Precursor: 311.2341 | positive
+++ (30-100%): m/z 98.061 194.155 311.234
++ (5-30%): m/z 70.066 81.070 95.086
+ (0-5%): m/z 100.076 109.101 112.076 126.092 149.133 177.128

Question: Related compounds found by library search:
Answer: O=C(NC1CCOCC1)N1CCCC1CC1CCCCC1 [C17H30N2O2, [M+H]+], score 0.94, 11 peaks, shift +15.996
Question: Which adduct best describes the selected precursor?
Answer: [M+H]+
Question: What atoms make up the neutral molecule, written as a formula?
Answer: C17H30N2O3
Question: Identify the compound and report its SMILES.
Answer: C(=O)(NCC1COCCO1)N1CCCC1CC1CCCCC1
Question: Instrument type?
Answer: Bruker timsTOF Pro 2
Question: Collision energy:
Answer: stepped 20/40/60 eV
Question: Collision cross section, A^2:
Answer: 179.5
